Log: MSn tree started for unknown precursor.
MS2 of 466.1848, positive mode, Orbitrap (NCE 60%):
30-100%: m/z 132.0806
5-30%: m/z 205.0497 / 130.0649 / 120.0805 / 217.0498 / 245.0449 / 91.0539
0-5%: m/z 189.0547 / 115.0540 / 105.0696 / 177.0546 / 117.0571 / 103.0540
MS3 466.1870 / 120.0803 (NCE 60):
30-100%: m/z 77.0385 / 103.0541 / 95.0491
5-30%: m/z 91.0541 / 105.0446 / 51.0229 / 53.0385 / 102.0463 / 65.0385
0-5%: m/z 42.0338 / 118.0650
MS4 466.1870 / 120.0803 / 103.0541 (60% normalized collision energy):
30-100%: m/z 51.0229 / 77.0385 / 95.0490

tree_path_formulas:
C26H28NO7+, minus C18H18O7 gives C8H10N+, minus H3N gives C8H7+
Ion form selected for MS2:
[M+H]+
Determine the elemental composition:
C26H27NO7
Proposed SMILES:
c12oc(=O)cc(C)c1c(OCC(=O)NC(Cc1ccccc1)C(=O)O)cc1c2CCC(C)(C)O1
